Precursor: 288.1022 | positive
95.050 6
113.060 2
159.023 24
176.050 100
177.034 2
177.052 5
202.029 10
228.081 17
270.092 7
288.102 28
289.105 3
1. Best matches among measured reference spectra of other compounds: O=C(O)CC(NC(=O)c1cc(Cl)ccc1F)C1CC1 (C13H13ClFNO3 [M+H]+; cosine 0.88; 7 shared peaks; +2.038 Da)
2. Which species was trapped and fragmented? [M+H]+
3. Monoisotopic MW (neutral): 287.0940
4. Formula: C11H17N3O4S
5. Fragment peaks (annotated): 228.081 C9H14N3O2S+, 176.050 C5H10N3O2S+, 159.023 C5H7N2O2S+
6. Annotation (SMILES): Cc1nc(S(=O)(=O)NC2(CC(=O)O)CCC2)cn1C
7. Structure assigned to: 2-[1-(1,2-dimethyl-1H-imidazole-4-sulfonamido)cyclobutyl]acetic acid
8. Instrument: Bruker timsTOF Pro 2
9. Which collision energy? 20 eV
10. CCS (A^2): 160.3
